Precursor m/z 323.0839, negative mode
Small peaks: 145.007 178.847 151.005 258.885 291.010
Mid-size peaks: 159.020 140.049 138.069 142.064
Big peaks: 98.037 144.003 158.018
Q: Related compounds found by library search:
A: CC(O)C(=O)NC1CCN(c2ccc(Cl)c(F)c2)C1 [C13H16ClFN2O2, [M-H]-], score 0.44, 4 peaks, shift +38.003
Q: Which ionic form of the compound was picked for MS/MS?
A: [M-H]-
Q: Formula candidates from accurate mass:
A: C15H18Cl2N4 (+1.0 ppm), C13H14ClFN6O (+3.1 ppm), C13H13F5N2O2 (+4.5 ppm), C18H16ClF3 (+5.9 ppm); 73 CHNOPSFCl formulas within 10 ppm
Q: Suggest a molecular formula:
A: C13H14ClFN6O
Q: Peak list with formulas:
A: 158.018 C7H6ClFN-, 144.003 C6H4ClFN-, 140.049 C10H6N-
Q: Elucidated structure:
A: O=C(Cn1cnnn1)NC1CCN(c2ccc(Cl)c(F)c2)C1
Q: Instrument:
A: Bruker timsTOF Pro 2
Q: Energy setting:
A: 60 eV
Q: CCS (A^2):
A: 185.1
